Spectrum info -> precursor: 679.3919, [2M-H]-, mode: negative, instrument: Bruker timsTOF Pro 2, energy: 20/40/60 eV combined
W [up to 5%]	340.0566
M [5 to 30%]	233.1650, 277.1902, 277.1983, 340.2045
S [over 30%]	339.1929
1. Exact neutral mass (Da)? 340.1998
2. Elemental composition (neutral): C17H28N2O5
3. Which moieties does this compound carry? carboxylic acid, amide, methoxy, tertiary amine, piperazine
4. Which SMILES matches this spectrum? O=C(O)C1(N2CCN(C(=O)C3(CCOC)CCC3)CC2)CCOC1
